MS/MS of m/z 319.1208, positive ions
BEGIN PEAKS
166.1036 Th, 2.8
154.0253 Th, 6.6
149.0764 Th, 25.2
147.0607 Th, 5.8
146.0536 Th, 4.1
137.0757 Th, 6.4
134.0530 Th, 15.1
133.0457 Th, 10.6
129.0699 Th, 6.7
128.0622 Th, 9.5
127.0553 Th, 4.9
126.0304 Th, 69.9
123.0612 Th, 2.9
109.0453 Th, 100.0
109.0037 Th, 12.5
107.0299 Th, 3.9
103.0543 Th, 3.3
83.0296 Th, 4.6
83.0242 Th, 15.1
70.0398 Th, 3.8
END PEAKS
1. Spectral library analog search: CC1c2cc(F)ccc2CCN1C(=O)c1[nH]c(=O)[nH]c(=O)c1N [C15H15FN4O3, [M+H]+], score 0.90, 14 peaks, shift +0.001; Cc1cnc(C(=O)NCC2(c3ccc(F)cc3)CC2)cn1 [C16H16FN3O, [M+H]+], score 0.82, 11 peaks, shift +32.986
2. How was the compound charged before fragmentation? [M+H]+
3. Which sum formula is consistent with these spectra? C15H15FN4O3
4. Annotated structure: CC1c2ccc(F)cc2CCN1C(=O)c1[nH]c(=O)[nH]c(=O)c1N
5. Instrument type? Bruker timsTOF Pro 2
6. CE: 60 eV
7. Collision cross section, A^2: 172.2
